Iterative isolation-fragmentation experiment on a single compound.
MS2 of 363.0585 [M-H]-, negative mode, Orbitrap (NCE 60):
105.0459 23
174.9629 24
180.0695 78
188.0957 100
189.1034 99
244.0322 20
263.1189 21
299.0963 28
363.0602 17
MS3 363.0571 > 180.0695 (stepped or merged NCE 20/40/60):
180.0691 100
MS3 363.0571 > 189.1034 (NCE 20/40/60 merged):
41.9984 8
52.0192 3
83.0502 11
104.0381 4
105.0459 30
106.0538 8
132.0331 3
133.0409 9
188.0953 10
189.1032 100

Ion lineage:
C17H16ClN2O3S- -(C6H3ClO2S)-> C11H13N2O-
1. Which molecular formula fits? C17H17ClN2O3S
2. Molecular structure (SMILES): O=C1CCCCN1c1ccc(NS(=O)(=O)c2ccccc2Cl)cc1
